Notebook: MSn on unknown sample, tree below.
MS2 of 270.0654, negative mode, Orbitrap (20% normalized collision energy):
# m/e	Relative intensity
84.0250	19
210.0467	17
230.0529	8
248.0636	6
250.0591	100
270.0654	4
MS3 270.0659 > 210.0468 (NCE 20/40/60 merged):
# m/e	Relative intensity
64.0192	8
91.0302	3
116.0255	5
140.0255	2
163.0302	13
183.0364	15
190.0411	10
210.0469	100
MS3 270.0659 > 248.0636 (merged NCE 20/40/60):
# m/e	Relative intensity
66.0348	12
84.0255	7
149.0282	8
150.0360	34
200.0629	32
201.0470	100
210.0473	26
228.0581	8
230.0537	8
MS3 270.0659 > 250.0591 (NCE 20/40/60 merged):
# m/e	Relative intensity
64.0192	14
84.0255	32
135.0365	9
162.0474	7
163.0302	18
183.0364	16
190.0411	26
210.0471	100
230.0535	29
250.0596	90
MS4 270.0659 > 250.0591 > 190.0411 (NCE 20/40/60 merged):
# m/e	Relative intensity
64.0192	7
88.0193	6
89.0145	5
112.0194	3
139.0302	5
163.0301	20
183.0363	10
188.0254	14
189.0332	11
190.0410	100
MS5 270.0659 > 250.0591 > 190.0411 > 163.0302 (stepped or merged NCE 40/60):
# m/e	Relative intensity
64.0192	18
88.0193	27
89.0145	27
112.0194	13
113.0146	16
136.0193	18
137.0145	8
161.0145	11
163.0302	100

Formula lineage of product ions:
C12H8F4N3- -(F3H3)-> C12H5FN3-
C12H8F4N3- -(FH)-> C12H7F3N3- -(F3H3)-> C12H4N3- -(CHN)-> C11H3N2-
Adduct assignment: [M-H]-. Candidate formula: C12H9F4N3. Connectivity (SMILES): Fc1ccc2ncnc(NC3CC3C(F)(F)F)c2c1.
